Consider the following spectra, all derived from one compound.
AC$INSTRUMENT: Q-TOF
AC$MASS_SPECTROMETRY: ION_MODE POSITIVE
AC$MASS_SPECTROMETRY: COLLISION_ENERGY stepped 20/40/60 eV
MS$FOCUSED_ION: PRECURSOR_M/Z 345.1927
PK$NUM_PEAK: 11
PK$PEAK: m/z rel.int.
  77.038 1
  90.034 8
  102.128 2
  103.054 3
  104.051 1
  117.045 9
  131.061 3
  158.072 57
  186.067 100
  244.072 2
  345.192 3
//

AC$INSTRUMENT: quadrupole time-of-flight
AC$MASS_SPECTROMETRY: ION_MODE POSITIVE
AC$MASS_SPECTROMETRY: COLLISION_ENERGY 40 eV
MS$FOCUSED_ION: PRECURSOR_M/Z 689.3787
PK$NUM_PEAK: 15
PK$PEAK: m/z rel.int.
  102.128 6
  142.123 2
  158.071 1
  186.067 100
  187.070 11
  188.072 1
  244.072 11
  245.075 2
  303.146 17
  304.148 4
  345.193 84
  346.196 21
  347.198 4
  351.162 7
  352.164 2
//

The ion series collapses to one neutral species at 344.1854 from 345.1927 as [M+H]+, 344.1857 from 689.3787 as [2M+H]+.
FORMULA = C18H24N4O3
FRAGMENTS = from the [2M+H]+ precursor, 345.193 C18H25N4O3+, 303.146 C15H19N4O3+, 244.072 C12H10N3O3+, 186.067 C10H8N3O+, 102.128 C6H16N+
NAME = [bis(propan-2-yl)carbamoyl]methyl 3-(5-methyl-1H-1,2,4-triazol-3-yl)benzoate
SMILES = Cc1nc(-c2cccc(C(=O)OCC(=O)N(C(C)C)C(C)C)c2)n[nH]1
